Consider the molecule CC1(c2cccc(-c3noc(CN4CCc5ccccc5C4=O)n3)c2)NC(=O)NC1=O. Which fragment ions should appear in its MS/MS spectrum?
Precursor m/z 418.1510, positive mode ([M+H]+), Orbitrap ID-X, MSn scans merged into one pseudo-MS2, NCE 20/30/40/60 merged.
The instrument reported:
HIGH: 160.0757 [C10H10NO+]
MID: 91.0542 [C7H7+] 130.0651 [C9H8N+] 188.0707 103.0542 [C8H7+] 145.0523 [C9H7NO+] 119.0491 [C8H7O+] 132.0808 [C9H10N+]
